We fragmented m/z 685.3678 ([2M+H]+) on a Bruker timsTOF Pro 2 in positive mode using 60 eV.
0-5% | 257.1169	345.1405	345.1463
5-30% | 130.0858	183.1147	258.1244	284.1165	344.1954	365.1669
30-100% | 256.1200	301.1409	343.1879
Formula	C17H22N6O2
Precursor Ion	C34H45N12O4+
Fragments	343.1879 C17H23N6O2+; 301.1409 C14H17N6O2+; 256.1200 C13H14N5O+
Rdbe	10
Smiles	CC(C)n1cnnc1C1CCCN(C(=O)c2ccc(C(N)=O)nc2)C1
